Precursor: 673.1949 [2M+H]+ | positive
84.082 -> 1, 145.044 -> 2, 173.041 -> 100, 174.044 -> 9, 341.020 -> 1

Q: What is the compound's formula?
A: C16H17FN2O3S
Q: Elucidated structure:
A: NS(=O)(=O)C1CCCN(C(=O)c2ccc(F)c3ccccc23)C1
Q: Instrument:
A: Bruker timsTOF Pro 2
Q: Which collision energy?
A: 60 eV
Q: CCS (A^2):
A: 239.1
